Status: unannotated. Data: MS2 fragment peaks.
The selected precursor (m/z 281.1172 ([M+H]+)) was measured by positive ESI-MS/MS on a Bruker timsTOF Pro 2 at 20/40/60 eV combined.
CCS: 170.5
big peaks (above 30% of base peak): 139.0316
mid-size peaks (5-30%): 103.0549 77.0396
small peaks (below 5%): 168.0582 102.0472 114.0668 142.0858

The [M+H]+ assignment implies a neutral mass of 281.1172 - 1.0073 = 280.1099 Da.
formula_candidates=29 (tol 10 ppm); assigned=C13H17ClN4O; error=+3.0 ppm; rdbe=7
Main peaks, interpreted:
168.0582 C9H11ClN+, loss of C4H7N3O
139.0316 C8H8Cl+, loss of C5H10N4O
103.0549 C8H7+, loss of C5H11ClN4O
77.0396 C6H5+, loss of C7H13ClN4O; phenyl
Matched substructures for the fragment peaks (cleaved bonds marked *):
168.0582 *CNCc1ccc(C)c(Cl)c1
139.0316 *Cc1ccc(C)c(Cl)c1
103.0549 *Cc1ccc(C)c(*)c1
Everything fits Cc1ccc(CNCc2nc(N(C)C)no2)cc1Cl, a C13H17ClN4O molecule.
